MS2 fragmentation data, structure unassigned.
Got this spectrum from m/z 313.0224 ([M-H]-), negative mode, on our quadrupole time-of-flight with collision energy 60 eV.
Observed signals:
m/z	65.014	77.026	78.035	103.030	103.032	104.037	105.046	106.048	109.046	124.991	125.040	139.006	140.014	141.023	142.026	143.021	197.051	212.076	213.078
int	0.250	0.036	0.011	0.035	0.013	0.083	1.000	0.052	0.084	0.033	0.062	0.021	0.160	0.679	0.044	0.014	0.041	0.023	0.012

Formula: C13H12ClFN2O2S
Groups: aniline nitrogen; sulfonamide; benzene ring; pyridine; aryl fluoride; aryl chloride
Smiles: Cc1cc(S(=O)(=O)Nc2ccnc(C)c2Cl)ccc1F
Name: N-(3-chloro-2-methylpyridin-4-yl)-4-fluoro-3-methylbenzene-1-sulfonamide
